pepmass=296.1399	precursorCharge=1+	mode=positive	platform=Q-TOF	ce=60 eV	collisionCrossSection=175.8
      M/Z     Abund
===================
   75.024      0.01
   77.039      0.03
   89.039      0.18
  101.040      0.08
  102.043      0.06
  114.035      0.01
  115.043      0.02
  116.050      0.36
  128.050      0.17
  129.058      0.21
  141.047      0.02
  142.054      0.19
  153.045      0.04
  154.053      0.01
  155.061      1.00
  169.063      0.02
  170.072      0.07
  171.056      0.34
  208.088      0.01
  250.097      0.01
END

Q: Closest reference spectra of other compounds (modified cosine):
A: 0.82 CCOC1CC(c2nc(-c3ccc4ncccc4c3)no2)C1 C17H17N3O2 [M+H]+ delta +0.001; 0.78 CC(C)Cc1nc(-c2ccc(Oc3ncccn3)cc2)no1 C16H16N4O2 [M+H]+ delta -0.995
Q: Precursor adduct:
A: [M+H]+
Q: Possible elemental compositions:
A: C12H20F3N3S (-1.3 ppm), C17H17N3O2 (+1.9 ppm), C9H18F5N3O2 (+2.4 ppm), C12H23FNO4P (-7.6 ppm), C14H21N3O2S (-9.6 ppm); 23 CHNOPSFCl formulas within 10 ppm
Q: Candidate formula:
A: C17H17N3O2
Q: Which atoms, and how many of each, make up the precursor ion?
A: C17H18N3O2+
Q: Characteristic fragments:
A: 77.039 = phenyl
Q: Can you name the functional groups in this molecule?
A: benzene ring; pyridine
Q: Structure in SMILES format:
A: c1(-c2noc(C3(COCC)CC3)n2)cccc2ncccc12
